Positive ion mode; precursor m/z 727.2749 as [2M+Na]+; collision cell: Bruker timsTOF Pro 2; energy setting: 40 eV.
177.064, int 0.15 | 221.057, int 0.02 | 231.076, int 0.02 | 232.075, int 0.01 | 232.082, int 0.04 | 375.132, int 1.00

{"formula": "C20H20N2O4", "fragments": "375.132 C20H20N2NaO4+, 177.064 C7H10N2NaO2+", "rdbe": "12", "smiles": "CC(Oc1cccc2ccccc12)C(=O)N1CC(c2cc(CO)on2)C1"}
